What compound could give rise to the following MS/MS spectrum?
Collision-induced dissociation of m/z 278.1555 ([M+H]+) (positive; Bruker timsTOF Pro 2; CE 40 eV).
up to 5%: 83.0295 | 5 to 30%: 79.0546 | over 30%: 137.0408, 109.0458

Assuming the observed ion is [M+H]+, M is 278.1555 - 1.0073 = 277.1482 Da.
11 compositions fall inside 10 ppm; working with C16H20FNO2 (+1.5 ppm; RDBE 7).
Top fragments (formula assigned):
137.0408 C8H6FO+, loss of C8H15NO
109.0458 C7H6F+, loss of C9H15NO2; fluorobenzyl
79.0546 C6H7+, loss of C10H14FNO2
Observed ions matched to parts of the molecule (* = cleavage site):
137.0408 *C(=O)c1ccc(F)cc1C
109.0458 *c1ccc(F)cc1C
The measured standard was 4-fluoro-N-[3-(hydroxymethyl)bicyclo[2.2.1]heptan-2-yl]-2-methylbenzamide (C16H20FNO2), SMILES Cc1cc(F)ccc1C(=O)NC1C2CCC(C2)C1CO.
